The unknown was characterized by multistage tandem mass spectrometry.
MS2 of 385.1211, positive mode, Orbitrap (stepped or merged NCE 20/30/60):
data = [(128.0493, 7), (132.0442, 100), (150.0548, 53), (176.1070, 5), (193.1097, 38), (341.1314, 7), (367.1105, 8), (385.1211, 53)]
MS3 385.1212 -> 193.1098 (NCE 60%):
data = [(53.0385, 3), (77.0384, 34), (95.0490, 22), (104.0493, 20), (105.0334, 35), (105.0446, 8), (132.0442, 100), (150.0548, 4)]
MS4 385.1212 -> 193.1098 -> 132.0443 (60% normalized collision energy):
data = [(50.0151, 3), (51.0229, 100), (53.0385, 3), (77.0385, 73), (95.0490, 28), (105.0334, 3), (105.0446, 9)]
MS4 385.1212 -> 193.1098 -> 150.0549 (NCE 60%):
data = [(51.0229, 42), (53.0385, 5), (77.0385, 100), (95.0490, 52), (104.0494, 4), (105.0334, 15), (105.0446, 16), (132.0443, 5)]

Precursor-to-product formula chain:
C20H21N2O4S+ -(C9H6NO2S)-> C11H15NO2+ -(C3H9O)-> C8H6NO+
C20H21N2O4S+ -(C9H6NO2S)-> C11H15NO2+ -(C3H7)-> C8H8NO2+
{"adduct": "[M+H]+", "formula": "C20H20N2O4S", "smiles": "CCCCN(c1ccccc1C(=O)O)S(=O)(=O)c1cccc2cccnc12"}
